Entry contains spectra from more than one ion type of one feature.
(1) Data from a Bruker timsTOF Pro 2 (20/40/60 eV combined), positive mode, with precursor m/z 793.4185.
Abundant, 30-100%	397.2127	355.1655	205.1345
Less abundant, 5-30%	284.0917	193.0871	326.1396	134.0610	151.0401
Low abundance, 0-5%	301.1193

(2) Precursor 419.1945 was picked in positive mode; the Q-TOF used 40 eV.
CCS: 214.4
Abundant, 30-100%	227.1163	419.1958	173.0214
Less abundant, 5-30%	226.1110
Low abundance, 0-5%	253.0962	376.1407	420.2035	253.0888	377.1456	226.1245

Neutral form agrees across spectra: 396.2056 from 793.4185 as [2M+H]+; 396.2053 from 419.1945 as [M+Na]+.
1. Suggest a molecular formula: C23H28N2O4
2. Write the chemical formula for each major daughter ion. from the [M+Na]+ precursor, 253.0962 C15H13N2O2+, 227.1163 C12H16N2NaO+, 173.0214 C8H6NaO3+
3. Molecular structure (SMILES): COc1ccc(C(=O)Nc2cc(C(=O)NCC3CC3)ccc2C)c(OC(C)C)c1
